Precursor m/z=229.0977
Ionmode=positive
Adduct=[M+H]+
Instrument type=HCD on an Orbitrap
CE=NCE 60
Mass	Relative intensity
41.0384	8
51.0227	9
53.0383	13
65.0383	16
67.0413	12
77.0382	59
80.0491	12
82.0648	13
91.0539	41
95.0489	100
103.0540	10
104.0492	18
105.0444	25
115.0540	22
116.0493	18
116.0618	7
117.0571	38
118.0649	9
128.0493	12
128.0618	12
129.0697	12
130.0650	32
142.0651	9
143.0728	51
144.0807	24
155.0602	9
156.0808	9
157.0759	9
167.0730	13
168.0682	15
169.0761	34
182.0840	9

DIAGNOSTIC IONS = 77.0382 = phenyl
FORMULA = C13H12N2O2
RDBE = 9
GROUPS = carboxylic acid; benzene ring; pyrazole
SMILES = O=C(O)c1cnn(-c2ccccc2)c1C1CC1
